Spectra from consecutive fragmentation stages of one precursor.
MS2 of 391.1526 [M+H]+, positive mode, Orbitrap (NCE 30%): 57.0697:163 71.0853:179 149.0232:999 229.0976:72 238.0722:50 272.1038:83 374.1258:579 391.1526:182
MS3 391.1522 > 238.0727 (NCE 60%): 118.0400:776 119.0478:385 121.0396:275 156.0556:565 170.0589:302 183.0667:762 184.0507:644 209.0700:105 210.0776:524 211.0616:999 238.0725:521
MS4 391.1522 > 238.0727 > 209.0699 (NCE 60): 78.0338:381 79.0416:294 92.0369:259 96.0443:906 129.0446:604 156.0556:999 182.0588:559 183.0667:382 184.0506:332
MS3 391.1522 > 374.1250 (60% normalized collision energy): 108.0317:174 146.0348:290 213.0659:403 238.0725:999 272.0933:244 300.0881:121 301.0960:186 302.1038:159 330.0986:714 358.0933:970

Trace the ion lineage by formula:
C20H19N6O3+ -(C8H11NO2)-> C12H8N5O+ -(CHO)-> C11H7N5+
C20H19N6O3+ -(H3N)-> C20H16N5O3+
{"formula": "C20H18N6O3", "class": "Organoheterocyclic compounds > Diazines > Pyrimidines and pyrimidine derivatives", "smiles": "COc1ccc(-c2cc3nccn3c(Nc3ncccc3C(N)=O)n2)cc1OC", "name": "BAY 61-3606"}
